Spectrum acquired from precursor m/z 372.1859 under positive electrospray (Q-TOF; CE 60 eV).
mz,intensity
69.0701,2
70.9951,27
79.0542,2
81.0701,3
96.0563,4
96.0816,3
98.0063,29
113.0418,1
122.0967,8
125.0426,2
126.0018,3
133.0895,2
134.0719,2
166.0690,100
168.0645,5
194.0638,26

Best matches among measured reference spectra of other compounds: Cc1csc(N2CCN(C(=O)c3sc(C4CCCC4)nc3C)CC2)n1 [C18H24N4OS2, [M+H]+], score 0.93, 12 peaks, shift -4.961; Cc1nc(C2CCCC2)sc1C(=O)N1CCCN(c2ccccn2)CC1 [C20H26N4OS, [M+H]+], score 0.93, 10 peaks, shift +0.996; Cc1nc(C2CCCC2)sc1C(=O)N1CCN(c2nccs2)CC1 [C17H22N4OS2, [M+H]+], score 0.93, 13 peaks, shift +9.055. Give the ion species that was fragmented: [M+H]+. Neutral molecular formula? C19H25N5OS. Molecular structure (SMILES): Cc1nc(C2CCCC2)sc1C(=O)N1CCC(Nc2cccnn2)CC1.
